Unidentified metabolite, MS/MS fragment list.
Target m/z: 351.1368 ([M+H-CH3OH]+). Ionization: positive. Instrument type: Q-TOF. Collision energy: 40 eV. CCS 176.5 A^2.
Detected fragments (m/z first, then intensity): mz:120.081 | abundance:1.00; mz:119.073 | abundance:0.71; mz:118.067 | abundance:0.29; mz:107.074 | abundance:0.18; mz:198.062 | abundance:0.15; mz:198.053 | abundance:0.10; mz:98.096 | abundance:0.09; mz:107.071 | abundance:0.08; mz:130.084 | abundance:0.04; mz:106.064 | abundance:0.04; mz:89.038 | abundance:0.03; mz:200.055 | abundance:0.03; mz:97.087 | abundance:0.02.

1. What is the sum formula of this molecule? C18H26N2O5S
2. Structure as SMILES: COC(=O)C1(NC(=O)CN(c2ccccc2C)S(C)(=O)=O)CCCCC1
